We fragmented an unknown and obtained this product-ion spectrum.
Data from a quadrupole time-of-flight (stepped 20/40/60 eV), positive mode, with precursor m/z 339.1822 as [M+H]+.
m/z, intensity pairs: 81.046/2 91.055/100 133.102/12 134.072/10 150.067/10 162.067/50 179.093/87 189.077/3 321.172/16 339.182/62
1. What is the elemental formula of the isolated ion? C19H23N4O2+
2. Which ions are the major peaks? 321.172 C19H21N4O+, 179.093 C8H11N4O+, 162.067 C8H8N3O+, 150.067 C7H8N3O+, 134.072 C7H8N3+, 133.102 C10H13+, 91.055 C7H7+
3. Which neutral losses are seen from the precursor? H2O (water) to 321.172
4. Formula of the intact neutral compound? C19H22N4O2
5. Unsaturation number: 11
6. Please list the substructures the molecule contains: amide, benzene ring, furan
7. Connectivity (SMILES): CCCC(C(=O)NCCc1nnc(-c2ccco2)[nH]1)c1ccccc1
